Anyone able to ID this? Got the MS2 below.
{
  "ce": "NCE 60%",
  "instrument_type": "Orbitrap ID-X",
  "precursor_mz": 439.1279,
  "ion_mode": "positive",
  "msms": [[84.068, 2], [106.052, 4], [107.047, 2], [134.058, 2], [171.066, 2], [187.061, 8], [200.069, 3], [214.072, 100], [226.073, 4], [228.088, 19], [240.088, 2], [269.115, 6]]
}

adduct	[M+H]+
formula	C21H19ClN6O3
smiles	O=C(COc1ccc(Cl)cc1)N1CCN(c2ccc3nnc(-c4ccco4)n3n2)CC1
